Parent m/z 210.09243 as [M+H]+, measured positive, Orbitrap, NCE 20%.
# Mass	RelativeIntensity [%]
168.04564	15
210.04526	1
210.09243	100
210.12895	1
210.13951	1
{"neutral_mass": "209.0852", "candidate_formulas": "C11H12FNO2 (-0.3 ppm), C6H13ClFN5 (+3.8 ppm)", "formula": "C11H12FNO2", "rdbe": "6", "smiles": "O=C(O)c1ccc(F)c(N2CCCC2)c1"}
